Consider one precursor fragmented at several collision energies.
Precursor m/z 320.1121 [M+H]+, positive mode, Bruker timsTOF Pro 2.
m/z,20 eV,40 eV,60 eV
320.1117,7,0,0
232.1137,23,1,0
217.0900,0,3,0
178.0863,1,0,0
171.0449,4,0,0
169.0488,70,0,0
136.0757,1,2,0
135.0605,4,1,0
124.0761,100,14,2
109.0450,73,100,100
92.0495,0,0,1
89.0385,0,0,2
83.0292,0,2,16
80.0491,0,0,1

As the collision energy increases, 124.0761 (C7H10NO+) gives way to 109.0450 (C7H6F+) as the dominant ion.
Annotate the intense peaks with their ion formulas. 169.0488 C9H10FS+; 124.0761 C7H10NO+; 109.0450 C7H6F+. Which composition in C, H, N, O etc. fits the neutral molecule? C17H18FNO2S. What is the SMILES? COc1ccccc1NC(=O)C(C)SCc1ccccc1F.
